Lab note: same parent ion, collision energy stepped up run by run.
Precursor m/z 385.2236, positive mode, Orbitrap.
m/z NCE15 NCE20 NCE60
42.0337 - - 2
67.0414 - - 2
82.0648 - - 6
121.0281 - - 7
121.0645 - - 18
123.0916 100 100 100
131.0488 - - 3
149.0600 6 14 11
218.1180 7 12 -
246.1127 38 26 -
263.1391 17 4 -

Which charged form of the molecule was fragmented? [M+H]+. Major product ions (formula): 263.1391 C14H19N2O3+, 246.1127 C14H16NO3+, 218.1180 C13H16NO2+, 149.0600 C9H9O2+, 123.0916 C7H11N2+, 121.0645 C8H9O+. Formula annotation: C21H28N4O3. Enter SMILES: CCOc1ccccc1C(=O)N1CCCC1C(=O)NC(C)c1cn(C)nc1C.
